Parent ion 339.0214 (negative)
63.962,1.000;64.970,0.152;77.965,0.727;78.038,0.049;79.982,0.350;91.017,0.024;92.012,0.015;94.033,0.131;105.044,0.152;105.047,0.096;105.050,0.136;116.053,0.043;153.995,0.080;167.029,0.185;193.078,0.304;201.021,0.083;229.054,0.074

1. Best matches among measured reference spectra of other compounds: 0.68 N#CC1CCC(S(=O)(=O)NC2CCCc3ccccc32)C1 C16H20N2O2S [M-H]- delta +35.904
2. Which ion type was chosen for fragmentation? [M-H]-
3. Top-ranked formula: C14H13ClN2O4S
4. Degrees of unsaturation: 9
5. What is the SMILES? CC(NS(=O)(=O)c1cc(C(=O)O)ccc1Cl)c1ccccn1
6. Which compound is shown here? 4-chloro-3-{[1-(pyridin-2-yl)ethyl]sulfamoyl}benzoic acid
7. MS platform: Bruker timsTOF Pro 2
8. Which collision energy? 60 eV
9. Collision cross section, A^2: 168.2
